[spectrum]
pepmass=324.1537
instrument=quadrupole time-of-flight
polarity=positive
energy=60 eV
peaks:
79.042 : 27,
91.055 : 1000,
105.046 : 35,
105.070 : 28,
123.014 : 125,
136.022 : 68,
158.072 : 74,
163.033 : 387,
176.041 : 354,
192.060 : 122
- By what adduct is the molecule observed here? [M+H]+
- Give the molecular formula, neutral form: C19H21N3S
- SMILES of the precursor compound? CCC(C)(NCc1cnc(-c2cccnc2)s1)c1ccccc1
